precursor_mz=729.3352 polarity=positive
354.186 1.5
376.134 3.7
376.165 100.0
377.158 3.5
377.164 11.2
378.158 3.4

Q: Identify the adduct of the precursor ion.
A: [2M+Na]+
Q: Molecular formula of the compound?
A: C20H23N3O3
Q: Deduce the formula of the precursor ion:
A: C40H46N6NaO6+
Q: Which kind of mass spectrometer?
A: Bruker timsTOF Pro 2
Q: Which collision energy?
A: 40 eV
Q: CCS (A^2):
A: 252.9
